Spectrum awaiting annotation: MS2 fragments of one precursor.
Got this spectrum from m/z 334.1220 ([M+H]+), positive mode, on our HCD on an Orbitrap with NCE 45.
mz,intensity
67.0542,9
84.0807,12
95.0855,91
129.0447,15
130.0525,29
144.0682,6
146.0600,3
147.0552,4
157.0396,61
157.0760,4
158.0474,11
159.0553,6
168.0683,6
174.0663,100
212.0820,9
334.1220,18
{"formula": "C16H19N3O3S", "smiles": "CC1(C)CC(NC(=O)c2ccnc3ccncc23)CCS1(=O)=O"}
